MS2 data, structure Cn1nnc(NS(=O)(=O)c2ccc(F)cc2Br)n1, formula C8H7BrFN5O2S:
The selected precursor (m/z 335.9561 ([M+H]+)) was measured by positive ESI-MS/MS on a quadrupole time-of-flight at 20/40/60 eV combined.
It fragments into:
{"masses": [94.0217, 99.0545, 112.9864, 113.9938, 160.9396, 172.9404, 188.9349, 192.9124, 200.9466, 220.9072, 236.9018, 335.9558], "heights": [0.04, 0.07, 0.03, 0.09, 0.03, 0.16, 0.04, 0.08, 0.04, 0.58, 0.07, 1.00]}
Collision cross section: 155.6
